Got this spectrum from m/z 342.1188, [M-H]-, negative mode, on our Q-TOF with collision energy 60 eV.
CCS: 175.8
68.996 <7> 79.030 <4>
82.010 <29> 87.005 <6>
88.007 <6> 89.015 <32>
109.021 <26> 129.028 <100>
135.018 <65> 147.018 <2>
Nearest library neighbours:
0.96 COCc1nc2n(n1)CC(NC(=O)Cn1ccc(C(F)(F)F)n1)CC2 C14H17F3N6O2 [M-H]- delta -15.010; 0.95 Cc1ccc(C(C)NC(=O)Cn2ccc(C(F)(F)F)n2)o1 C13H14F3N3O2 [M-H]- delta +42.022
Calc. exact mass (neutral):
343.1256
What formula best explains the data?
C14H16F3N5O2
Which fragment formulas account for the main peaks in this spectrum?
135.018 C4H2F3N2-; 109.021 C5H2FN2-; 89.015 C5HN2-
In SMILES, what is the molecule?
Cn1nccc1C1OCCC1NC(=O)Cn1ccc(C(F)(F)F)n1
